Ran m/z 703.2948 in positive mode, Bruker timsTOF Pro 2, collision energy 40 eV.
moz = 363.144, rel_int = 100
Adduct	[2M+Na]+
Formula	C18H20N4O3
Fragments	363.144 C18H20N4NaO3+
